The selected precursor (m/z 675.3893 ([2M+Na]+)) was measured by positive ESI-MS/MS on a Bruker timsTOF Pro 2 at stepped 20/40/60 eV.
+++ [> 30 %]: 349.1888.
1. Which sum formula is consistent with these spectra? C20H26N2O2
